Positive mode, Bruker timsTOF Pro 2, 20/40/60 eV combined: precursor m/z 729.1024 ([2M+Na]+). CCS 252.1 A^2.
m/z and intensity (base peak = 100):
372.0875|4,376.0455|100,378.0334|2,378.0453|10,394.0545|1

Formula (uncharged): C16H16FNO3S2.
